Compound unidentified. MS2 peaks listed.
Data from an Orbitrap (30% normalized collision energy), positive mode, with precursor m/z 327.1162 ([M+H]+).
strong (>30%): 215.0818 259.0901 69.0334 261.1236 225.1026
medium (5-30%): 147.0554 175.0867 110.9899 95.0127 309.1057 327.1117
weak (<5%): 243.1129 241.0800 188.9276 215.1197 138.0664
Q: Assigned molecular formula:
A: C18H18N2O2S
Q: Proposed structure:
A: O=C(Nc1ccc2c(c1)N(C(=O)c1cccs1)CCC2)C1CC1
